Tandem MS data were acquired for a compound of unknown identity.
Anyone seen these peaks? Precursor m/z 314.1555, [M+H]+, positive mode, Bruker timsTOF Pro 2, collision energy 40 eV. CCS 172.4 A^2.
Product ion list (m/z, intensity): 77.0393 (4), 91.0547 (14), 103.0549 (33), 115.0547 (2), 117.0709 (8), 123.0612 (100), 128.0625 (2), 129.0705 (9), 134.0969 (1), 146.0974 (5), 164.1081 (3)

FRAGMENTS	123.0612 C8H8F+; 91.0547 C7H7+
DIAGNOSTIC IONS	91.0547 = benzyl/tropylium
FORMULA	C19H20FNO2
SMILES	CC(C(=O)N1CC(CO)(c2ccccc2)C1)c1ccccc1F
